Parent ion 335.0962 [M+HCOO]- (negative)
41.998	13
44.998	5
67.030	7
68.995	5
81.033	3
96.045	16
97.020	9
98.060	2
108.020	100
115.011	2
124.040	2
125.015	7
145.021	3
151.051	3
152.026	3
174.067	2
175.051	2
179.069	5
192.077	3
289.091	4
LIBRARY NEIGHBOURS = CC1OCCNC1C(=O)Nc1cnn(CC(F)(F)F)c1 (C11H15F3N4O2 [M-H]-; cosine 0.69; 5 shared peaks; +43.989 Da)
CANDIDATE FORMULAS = C16H18O3S (+1.1 ppm), C13H19FO4S (-2.8 ppm), C11H13F3N4O2 (-3.7 ppm), C11H19ClN4OS (+4.1 ppm); 19 CHNOPSFCl formulas within 5 ppm
FORMULA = C11H13F3N4O2
SMILES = O=C1CCCC(C(=O)Nc2cnn(CC(F)(F)F)c2)N1
INSTRUMENT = Orbitrap ID-X
COLLISION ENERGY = NCE 60
